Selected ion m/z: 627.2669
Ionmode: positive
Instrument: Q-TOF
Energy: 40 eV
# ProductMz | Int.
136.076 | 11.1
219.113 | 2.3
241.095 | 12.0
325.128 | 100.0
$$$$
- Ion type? [2M+Na]+
- Give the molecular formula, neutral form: C15H18N4O3
- Determine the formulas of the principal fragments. 325.128 C15H18N4NaO3+, 241.095 C12H14N2NaO2+, 136.076 C8H10NO+
- Structure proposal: c1ccc(OC)c(C(NC(=O)NC2CC2)c2noc(C)n2)c1
